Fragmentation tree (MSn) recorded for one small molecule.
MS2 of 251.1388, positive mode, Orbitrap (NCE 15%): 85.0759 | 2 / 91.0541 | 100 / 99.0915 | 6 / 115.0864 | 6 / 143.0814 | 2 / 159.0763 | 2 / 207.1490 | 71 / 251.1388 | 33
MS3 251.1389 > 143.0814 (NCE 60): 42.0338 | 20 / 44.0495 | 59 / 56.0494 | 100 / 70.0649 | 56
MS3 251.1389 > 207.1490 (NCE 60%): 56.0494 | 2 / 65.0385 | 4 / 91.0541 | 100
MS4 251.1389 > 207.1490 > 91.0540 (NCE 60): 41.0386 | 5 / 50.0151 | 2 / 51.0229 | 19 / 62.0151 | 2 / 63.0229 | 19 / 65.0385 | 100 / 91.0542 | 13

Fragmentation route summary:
C13H19N2O3+ -(C7H8O)-> C6H11N2O2+
C13H19N2O3+ -(CO2)-> C12H19N2O+ -(C5H12N2O)-> C7H7+
adduct: [M+H]+
formula: C13H18N2O3
smiles: O=C(OCc1ccccc1)N1CCNCC1CO
